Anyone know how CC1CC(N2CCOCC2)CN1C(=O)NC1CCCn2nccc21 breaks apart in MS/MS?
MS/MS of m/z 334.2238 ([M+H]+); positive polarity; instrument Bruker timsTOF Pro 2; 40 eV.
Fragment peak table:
- small, 0-5%: 84.0817 94.0657 112.0766 172.1088
- medium, 5-30%: 129.1029 164.0827
- large, 30-100%: 121.0768 155.0821
Ion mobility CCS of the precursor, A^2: 179.1
